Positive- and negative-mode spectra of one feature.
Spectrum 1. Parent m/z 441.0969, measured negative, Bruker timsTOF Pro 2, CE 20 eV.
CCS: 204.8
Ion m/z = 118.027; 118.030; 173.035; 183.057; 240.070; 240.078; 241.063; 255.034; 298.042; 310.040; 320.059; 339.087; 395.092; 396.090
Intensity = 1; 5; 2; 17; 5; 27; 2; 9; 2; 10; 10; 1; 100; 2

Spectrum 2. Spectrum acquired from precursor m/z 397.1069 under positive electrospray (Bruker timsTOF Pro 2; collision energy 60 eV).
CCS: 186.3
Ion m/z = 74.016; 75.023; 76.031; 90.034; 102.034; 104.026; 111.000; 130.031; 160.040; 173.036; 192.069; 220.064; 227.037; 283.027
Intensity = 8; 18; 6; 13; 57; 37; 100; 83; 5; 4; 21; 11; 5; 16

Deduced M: 396.0987 from 441.0969 as [M+HCOO]-; 396.0996 from 397.1069 as [M+H]+.
Which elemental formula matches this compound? C20H17ClN4O3
Which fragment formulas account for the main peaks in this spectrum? from the [M+HCOO]- precursor, 395.092 C20H16ClN4O3-; 320.059 C18H11ClN3O-; 310.040 C16H9ClN3O2-; 240.078 C13H10N3O2-; 183.057 C11H7N2O-
Which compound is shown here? 1-{2-[3-(3-chlorophenyl)-1,2,4-oxadiazol-5-yl]benzoyl}-N-methylazetidine-3-carboxamide
Structure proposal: CNC(=O)C1CN(C(=O)c2ccccc2-c2nc(-c3cccc(Cl)c3)no2)C1
